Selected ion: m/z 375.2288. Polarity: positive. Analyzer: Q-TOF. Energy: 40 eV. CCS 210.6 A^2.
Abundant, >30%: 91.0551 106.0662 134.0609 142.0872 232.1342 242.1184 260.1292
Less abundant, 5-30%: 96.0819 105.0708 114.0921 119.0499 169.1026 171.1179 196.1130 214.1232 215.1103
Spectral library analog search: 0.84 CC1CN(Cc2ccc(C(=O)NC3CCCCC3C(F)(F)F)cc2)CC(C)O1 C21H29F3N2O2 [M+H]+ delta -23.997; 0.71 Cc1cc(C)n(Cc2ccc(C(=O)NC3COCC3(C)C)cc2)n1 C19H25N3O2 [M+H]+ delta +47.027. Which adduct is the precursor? [M+H]+. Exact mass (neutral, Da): 374.2206. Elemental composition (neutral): C21H30N2O4. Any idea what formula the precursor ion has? C21H31N2O4+. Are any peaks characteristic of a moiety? 91.0551 = benzyl/tropylium. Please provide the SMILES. O=C(O)C1CCC(NC(=O)c2ccc(CN3CC(C)OC(C)C3)cc2)CC1.
